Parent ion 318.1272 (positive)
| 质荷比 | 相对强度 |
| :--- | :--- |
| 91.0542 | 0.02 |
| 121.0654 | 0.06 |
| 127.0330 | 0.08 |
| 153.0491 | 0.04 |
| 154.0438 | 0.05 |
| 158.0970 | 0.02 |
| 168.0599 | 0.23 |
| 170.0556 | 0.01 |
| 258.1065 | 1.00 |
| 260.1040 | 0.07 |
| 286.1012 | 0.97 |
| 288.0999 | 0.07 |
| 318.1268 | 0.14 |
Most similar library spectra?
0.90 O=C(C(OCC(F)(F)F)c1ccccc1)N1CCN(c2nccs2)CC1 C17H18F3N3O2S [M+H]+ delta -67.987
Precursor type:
[M+H]+
Formula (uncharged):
C16H19N3O2S
Rings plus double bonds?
9
Record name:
2-methoxy-2-phenyl-1-[4-(1,3-thiazol-2-yl)piperazin-1-yl]ethan-1-one
Proposed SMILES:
COC(C(=O)N1CCN(c2nccs2)CC1)c1ccccc1
Instrument:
Bruker timsTOF Pro 2
Which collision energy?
20 eV
Collision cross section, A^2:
169.6
